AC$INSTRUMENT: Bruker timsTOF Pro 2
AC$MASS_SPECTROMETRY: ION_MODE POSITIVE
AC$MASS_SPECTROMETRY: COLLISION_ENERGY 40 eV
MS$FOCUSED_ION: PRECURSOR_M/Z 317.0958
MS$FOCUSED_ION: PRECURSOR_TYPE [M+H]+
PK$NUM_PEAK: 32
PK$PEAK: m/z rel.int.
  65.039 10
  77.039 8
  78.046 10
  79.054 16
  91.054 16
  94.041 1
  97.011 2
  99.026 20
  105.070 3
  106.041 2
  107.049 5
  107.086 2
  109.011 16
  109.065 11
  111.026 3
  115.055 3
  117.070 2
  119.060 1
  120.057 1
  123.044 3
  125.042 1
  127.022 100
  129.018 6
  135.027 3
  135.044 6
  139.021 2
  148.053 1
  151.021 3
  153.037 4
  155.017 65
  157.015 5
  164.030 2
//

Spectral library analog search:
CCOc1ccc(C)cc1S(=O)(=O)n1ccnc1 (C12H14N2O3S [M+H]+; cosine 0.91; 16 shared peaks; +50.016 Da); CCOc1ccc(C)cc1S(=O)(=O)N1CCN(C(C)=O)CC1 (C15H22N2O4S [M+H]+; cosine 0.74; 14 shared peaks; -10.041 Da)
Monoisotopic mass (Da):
316.0882
Candidate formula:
C16H16N2O3S
Molecular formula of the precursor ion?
C16H17N2O3S+
What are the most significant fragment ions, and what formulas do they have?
155.017 C7H7O2S+, 127.022 C6H7OS+, 109.011 C6H5S+, 91.054 C7H7+, 79.054 C6H7+
Indicative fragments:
77.039 = phenyl
Substructures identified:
benzene ring; imidazole
Structure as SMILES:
CCOc1ccc(C)cc1S(=O)(=O)n1cnc2ccccc21
